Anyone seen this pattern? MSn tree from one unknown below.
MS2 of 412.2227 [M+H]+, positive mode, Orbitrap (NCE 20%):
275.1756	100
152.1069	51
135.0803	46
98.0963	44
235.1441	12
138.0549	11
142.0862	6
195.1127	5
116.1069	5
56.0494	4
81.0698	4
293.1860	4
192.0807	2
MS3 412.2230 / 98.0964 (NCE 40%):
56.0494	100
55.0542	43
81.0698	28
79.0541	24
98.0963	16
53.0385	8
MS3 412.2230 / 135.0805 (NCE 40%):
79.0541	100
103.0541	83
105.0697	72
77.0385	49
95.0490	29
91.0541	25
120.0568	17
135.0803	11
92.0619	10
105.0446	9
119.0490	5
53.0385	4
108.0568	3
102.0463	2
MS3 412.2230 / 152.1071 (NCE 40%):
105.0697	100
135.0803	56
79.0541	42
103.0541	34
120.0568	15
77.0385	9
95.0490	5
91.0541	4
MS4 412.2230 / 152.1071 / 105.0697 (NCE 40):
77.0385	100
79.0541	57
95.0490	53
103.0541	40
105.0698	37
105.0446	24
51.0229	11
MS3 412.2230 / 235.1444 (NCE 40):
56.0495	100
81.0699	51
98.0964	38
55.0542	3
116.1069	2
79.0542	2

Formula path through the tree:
C23H30N3O4+, minus C17H18N2O4 gives C6H12N+
C23H30N3O4+, minus C14H19N3O3 gives C9H11O+
C23H30N3O4+, minus C14H16N2O3 gives C9H14NO+, minus CH5NO gives C8H9+
C23H30N3O4+, minus C10H11NO2 gives C13H19N2O2+
Question: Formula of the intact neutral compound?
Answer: C23H29N3O4
Question: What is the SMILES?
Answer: COc1ccc(CCNC(=O)NC2CCCC(OC(=O)Nc3ccccc3)C2)cc1
